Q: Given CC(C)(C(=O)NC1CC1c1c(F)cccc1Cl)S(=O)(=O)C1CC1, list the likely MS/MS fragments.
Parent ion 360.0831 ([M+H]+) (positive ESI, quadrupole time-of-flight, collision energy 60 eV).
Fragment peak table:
short, <5%: 72.004 [C3H4S+] / 80.050 [C5H6N+] / 81.059 [C5H7N+] / 86.990 [C3H3OS+] / 97.066 [C6H9O+] / 135.049 [C5H11O2S+] / 169.022 [C9H7ClF+]
medium, 5-30%: 70.996 / 148.057 [C9H7FN+] / 149.065 [C6H13O2S+] / 150.072 [C9H9FN+] / 184.033 [C9H8ClFN+] / 186.049 [C9H10ClFN+]
tall, >30%: 89.006 [C3H5OS+] / 133.045 [C9H6F+] / 134.053 [C9H7F+] / 143.006 [C7H5ClF+]
CCS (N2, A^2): 177.5
